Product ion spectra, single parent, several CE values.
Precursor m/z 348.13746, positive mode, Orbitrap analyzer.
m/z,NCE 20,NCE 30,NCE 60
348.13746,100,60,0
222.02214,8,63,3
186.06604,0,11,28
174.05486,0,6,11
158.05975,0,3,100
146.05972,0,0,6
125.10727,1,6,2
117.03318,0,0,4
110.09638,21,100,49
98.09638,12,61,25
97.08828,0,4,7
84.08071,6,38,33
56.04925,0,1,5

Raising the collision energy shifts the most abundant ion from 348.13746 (C17H22N3O3S+) to 158.05975 (C10H8NO+).
Adduct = [M+H]+
Fragments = 222.02214 C10H8NO3S+, 158.05975 C10H8NO+, 110.09638 C7H12N+, 98.09638 C6H12N+, 84.08071 C5H10N+
Formula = C17H21N3O3S
Smiles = Cc1nc(-c2ccc(S(=O)(=O)N3CC(N4CCCC4)C3)cc2)co1
